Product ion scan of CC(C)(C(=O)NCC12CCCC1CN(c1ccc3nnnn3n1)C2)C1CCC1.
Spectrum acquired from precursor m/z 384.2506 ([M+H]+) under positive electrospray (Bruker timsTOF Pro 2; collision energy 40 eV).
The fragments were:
97.102;100 C7H13+
300.208;76
384.252;69 C20H30N7O+
187.124;54 C12H15N2+
146.085;52 C9H10N2+
328.239;51
174.116;40
175.124;40
263.212;35 C16H27N2O+
160.113;33 C11H14N+
173.108;32
110.097;30 C7H12N+
